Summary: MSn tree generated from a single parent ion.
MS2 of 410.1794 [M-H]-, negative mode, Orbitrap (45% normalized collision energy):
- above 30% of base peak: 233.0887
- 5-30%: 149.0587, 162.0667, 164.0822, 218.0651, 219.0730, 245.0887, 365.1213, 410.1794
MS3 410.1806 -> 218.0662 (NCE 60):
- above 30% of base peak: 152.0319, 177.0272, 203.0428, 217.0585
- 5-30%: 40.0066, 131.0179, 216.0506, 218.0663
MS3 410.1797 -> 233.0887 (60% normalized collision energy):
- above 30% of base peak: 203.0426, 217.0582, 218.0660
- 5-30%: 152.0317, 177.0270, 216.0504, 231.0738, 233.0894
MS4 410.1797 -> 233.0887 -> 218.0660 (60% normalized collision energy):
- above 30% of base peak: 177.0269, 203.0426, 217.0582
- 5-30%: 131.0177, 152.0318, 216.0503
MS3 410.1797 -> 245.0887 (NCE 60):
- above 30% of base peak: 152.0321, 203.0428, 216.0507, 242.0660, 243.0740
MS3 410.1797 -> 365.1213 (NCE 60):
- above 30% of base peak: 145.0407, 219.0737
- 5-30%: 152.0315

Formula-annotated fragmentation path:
C22H22F2N5O- -(C10H14N3O)-> C12H8F2N2-
C22H22F2N5O- -(C9H11N3O)-> C13H11F2N2- -(CH3)-> C12H8F2N2-
C22H22F2N5O- -(C8H11N3O)-> C14H11F2N2-
C22H22F2N5O- -(C2H7N)-> C20H15F2N4O-
FORMULA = C22H23F2N5O
SMILES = CN(C)C(=O)c1cccnc1N1CCC(c2ncc(-c3ccc(F)c(F)c3)[nH]2)CC1
